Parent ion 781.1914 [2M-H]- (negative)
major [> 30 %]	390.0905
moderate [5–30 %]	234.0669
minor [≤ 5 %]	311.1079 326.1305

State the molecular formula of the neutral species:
C21H17N3O3S
Assign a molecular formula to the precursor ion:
C42H33N6O6S2-
Assigned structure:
CS(=O)(=O)c1cccc(C(=O)Nc2cccc(-c3nc4ccccc4[nH]3)c2)c1
Identity:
N-[3-(1H-1,3-benzodiazol-2-yl)phenyl]-3-methanesulfonylbenzamide
Which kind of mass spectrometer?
Bruker timsTOF Pro 2
CE:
60 eV
Collision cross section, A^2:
272.5
